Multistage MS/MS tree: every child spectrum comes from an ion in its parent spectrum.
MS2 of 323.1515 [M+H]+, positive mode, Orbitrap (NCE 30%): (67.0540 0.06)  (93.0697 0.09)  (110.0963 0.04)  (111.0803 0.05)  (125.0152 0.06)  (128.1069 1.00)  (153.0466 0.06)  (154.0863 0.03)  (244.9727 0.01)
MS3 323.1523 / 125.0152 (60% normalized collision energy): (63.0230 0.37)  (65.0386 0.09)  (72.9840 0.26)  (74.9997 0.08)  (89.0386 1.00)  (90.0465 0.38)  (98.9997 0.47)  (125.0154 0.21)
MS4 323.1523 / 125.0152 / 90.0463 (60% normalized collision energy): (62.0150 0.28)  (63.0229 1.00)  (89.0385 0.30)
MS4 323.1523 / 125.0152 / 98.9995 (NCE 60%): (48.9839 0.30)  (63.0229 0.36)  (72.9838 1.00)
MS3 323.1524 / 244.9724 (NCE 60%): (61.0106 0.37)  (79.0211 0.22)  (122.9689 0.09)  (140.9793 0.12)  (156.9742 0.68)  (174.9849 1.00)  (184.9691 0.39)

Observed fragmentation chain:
C17H24ClN2O2+, minus C10H18N2O2 gives C7H6Cl+, minus Cl gives C7H6+
C17H24ClN2O2+, minus C10H18N2O2 gives C7H6Cl+, minus C2H2 gives C5H4Cl+
Q: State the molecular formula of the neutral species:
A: C17H23ClN2O2
Q: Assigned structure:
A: C(=O)(NC(CC)c1ccc(Cl)cc1)N1C2CCC1C(CO)C2
